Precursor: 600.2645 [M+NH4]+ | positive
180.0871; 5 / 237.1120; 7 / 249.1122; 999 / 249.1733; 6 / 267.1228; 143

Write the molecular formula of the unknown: C28H38O13. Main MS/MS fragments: 267.1228 C14H19O5+, 249.1122 C14H17O4+. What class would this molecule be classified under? Lignans, neolignans and related compounds > Lignan glycosides. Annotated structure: COc1cc(C2c3cc(OC)c(OC4OC(CO)C(O)C(O)C4O)c(OC)c3CC(CO)C2CO)cc(OC)c1O. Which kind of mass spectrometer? Orbitrap ID-X. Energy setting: 20% (normalized).
